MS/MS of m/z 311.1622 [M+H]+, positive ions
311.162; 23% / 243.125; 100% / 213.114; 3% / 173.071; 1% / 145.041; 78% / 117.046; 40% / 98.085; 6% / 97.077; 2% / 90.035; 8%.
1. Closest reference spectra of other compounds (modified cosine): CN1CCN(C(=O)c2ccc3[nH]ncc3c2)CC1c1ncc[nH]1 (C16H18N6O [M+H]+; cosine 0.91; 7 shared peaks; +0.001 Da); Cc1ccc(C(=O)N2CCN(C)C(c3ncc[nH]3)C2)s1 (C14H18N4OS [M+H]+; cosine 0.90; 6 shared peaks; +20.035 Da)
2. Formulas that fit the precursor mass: C16H18N6O (+2.3 ppm), C13H24F2N2O2S (+7.3 ppm), C13H28ClN2O2P (-8.9 ppm); 33 CHNOPSFCl formulas within 10 ppm
3. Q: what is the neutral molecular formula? C16H18N6O
4. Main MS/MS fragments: 243.125 C13H15N4O+; 145.041 C8H5N2O+; 117.046 C7H5N2+
5. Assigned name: 4-{imidazo[1,5-a]pyridine-7-carbonyl}-2-(1H-imidazol-2-yl)-1-methylpiperazine
6. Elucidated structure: CN1CCN(C(=O)c2ccn3cncc3c2)CC1c1ncc[nH]1
7. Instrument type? Bruker timsTOF Pro 2
8. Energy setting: stepped 20/40/60 eV
9. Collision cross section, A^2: 174.7
